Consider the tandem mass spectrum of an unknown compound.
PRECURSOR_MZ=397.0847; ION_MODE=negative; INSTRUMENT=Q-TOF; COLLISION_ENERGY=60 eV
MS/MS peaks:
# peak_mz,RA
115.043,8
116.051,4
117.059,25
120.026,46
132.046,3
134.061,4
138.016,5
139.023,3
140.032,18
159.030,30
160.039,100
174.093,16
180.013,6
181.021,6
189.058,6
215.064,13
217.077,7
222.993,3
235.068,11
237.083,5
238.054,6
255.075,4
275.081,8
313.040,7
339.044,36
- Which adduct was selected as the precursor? [M-H]-
- Which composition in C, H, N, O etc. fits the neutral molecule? C18H17F3N2O3S
- Structure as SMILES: CCC(=O)N1CCc2ccc(S(=O)(=O)Nc3ccc(F)c(C(F)F)c3)cc21
